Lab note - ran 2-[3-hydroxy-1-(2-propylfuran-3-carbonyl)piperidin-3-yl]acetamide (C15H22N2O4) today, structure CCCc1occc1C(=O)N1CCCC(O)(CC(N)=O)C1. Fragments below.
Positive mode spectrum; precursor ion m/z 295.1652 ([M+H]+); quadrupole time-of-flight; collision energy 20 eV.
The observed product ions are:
137.0603 100
141.1029 47
295.1657 23
277.1551 20
260.1285 19
96.0808 8
82.0652 8
124.0760 3
167.0819 3
185.0922 2
Collision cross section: 165.3
